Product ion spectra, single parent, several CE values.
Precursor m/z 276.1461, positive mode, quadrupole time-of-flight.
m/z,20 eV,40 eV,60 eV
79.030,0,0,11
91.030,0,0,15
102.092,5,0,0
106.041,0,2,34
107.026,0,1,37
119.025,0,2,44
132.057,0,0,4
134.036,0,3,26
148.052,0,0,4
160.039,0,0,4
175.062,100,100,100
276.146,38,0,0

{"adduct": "[M+H]+", "fragments": "175.062 C8H7N4O+, 91.030 C5H3N2+, 79.030 C4H3N2+", "formula": "C13H17N5O2", "smiles": "Cc1nc2ccc(NC(=O)N3CCCC(O)C3)cn2n1"}
